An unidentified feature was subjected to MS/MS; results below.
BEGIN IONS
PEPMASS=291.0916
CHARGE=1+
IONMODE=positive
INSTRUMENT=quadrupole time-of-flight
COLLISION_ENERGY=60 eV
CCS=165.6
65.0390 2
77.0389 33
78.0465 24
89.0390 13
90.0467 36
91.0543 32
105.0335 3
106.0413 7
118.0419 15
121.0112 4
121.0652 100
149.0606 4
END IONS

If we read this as [M+H]+, the neutral should be 291.0916 - 1.0073 = 290.0843 Da.
Accurate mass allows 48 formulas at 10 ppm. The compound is C13H14N4O2S (+2.0 ppm, 9 rings plus double bonds).
Breaking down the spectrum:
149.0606 C9H9O2+, loss of C4H6N4S
121.0652 C8H9O+, loss of C5H6N4OS
121.0112 C7H5S+, loss of C6H10N4O2
105.0335 C7H5O+, loss of C6H10N4OS; benzoyl
91.0543 C7H7+, loss of C6H8N4O2S; benzyl/tropylium
90.0467 C7H6+, loss of C6H9N4O2S
89.0390 C7H5+, loss of C6H10N4O2S
78.0465 C6H6+, loss of C7H9N4O2S
77.0389 C6H5+, loss of C7H10N4O2S; phenyl
Compound: COC(=O)c1ccc(CSc2nnnn2C2CC2)cc1; Formula: C13H14N4O2S
Isomers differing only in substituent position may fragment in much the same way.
